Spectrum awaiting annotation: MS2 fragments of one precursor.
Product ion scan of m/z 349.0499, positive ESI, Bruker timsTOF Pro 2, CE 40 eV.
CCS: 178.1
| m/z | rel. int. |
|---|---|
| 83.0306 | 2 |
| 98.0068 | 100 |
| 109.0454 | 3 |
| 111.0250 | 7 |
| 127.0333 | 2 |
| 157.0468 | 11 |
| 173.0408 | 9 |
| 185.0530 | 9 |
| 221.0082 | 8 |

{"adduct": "[M+H]+", "formula": "C13H14F2N2O3S2", "name": "4-(2,2-difluoroethoxy)-N-methyl-N-[(1,3-thiazol-2-yl)methyl]benzene-1-sulfonamide", "smiles": "CN(Cc1nccs1)S(=O)(=O)c1ccc(OCC(F)F)cc1"}
